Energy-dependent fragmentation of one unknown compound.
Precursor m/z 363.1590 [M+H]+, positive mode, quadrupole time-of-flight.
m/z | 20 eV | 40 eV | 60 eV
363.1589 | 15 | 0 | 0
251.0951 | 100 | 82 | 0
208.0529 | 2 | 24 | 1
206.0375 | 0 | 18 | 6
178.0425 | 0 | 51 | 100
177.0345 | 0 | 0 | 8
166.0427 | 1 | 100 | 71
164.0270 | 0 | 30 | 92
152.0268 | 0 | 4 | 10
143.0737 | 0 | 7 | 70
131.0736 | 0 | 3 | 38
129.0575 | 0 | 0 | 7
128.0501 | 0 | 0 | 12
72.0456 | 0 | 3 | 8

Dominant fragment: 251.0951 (C13H16ClN2O+) at low energy, 178.0425 (C10H9ClN+) at high energy.
{"fragments": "251.0951 C13H16ClN2O+, 208.0529 C11H11ClNO+, 206.0375 C11H9ClNO+, 178.0425 C10H9ClN+, 166.0427 C9H9ClN+, 164.0270 C9H7ClN+, 152.0268 C8H7ClN+, 143.0737 C10H9N+", "formula": "C18H23ClN4O2", "smiles": "CC(C)c1nnc(CN2CC(CC(=O)N(C)C)c3cc(Cl)ccc32)o1", "name": "2-(5-chloro-1-{[5-(propan-2-yl)-1,3,4-oxadiazol-2-yl]methyl}-2,3-dihydro-1H-indol-3-yl)-N,N-dimethylacetamide"}
